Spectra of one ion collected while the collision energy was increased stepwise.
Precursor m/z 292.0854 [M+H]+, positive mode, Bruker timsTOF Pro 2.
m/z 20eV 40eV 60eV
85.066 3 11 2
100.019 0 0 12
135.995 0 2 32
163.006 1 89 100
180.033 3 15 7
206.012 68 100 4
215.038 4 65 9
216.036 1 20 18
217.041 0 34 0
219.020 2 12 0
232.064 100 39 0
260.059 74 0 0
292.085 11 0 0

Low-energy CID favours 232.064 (C12H11ClN3+), whereas high-energy CID favours 163.006 (C8H4ClN2+).
Propose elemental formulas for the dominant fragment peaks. 260.059 C13H11ClN3O+; 232.064 C12H11ClN3+; 206.012 C9H5ClN3O+; 180.033 C8H7ClN3+; 163.006 C8H4ClN2+; 85.066 C5H9O+. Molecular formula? C14H14ClN3O2. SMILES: COC(C(=O)Nc1ccc2cc(Cl)cnc2n1)C1CC1.
